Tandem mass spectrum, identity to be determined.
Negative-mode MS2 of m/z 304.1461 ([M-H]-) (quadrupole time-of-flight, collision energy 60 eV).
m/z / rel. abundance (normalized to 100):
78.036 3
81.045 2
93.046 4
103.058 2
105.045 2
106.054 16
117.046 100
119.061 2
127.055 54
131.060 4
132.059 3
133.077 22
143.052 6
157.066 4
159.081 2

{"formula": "C19H19N3O", "smiles": "O=C(c1cccc2ccccc12)N1CCCCC1c1ncc[nH]1"}
